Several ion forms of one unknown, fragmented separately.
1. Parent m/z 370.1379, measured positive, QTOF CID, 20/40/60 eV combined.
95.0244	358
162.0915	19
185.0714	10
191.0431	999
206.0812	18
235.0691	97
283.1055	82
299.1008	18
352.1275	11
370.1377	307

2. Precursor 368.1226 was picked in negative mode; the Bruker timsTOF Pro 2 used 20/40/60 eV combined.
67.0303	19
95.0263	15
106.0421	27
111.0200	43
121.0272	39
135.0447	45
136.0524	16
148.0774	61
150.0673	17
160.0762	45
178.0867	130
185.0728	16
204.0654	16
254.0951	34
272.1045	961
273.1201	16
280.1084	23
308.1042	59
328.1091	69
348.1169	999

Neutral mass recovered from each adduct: 369.1306 from 370.1379 as [M+H]+; 369.1299 from 368.1226 as [M-H]-.
{"formula": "C17H18F3N3O3", "fragments": "from the [M+H]+ precursor, 235.0691 C9H10F3N2O2+; 191.0431 C7H6F3N2O+; 95.0244 C4H3N2O+", "smiles": "O=C(c1cnn(CCC(F)(F)F)c1)N1CCOC(c2cccc(O)c2)C1"}
